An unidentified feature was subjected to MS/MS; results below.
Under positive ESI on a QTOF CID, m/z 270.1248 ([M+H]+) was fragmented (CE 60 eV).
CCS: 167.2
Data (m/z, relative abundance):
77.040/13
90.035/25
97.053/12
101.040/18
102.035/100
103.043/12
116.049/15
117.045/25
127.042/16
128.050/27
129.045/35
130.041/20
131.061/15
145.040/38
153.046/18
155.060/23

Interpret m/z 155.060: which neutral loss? C5H9NO2. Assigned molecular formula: C15H15N3O2. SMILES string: CCN(C(=O)c1oc(C)nc1C)c1ccc(C#N)cc1.
